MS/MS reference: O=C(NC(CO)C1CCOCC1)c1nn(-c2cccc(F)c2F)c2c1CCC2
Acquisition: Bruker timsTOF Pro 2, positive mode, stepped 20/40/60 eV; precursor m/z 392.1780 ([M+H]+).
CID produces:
mzs: [128.107, 153.039, 219.073, 246.084, 247.069, 264.095, 265.080, 374.169, 392.180]
intensities: [8, 12, 3, 5, 100, 2, 6, 11, 47]
CCS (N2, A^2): 195.5
